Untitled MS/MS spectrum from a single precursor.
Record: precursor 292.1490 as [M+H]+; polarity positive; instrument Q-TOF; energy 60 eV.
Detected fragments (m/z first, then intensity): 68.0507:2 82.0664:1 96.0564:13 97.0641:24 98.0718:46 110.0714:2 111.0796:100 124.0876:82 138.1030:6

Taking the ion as [M+H]+, the neutral mass is 292.1490 - 1.0073 = 291.1417 Da.
22 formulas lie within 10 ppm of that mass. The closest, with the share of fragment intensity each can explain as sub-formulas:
C10H16F3N7 -0.7 ppm, 100%
C15H21N3OS +4.1 ppm, 100%
C11H21N3O6 -4.5 ppm, 100%
Tie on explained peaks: C15H21N3OS vs C10H16F3N7. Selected C15H21N3OS at +4.1 ppm, RDBE 7.
So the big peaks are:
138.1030 C7H12N3+, loss of C8H10OS
124.0876 C6H10N3+, loss of C9H12OS
98.0718 C4H8N3+, loss of C11H14OS
96.0564 C4H6N3+, loss of C11H16OS
Answer: 3-[(2,5-dimethylbenzenesulfinyl)methyl]-5-methyl-4-propyl-4H-1,2,4-triazole; C15H21N3OS; c1(S(=O)Cc2nnc(C)n2CCC)cc(C)ccc1C
